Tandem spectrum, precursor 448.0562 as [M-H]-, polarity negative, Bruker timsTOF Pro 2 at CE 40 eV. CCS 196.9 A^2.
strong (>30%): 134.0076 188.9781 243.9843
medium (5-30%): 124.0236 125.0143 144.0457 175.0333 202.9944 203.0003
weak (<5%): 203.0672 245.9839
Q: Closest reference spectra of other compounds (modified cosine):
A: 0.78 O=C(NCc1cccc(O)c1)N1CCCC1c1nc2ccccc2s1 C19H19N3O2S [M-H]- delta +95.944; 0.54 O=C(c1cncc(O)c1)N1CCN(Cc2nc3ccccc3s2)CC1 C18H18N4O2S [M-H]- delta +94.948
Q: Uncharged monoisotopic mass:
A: 449.0635
Q: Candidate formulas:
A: C20H20ClN3O3S2 (0.0 ppm), C15H17F2N5O5S2 (-1.0 ppm), C19H12FN9S2 (-1.4 ppm), C25H12ClN5O2 (-10.0 ppm); 351 CHNOPSFCl formulas within 10 ppm
Q: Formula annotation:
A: C20H20ClN3O3S2
Q: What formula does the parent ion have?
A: C20H19ClN3O3S2-
Q: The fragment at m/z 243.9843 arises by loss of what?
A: C11H12N2S
Q: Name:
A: 2-(1,3-benzothiazol-2-yl)-N-[(3-chloro-4-methanesulfonylphenyl)methyl]pyrrolidine-1-carboxamide
Q: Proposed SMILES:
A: CS(=O)(=O)c1ccc(CNC(=O)N2CCCC2c2nc3ccccc3s2)cc1Cl
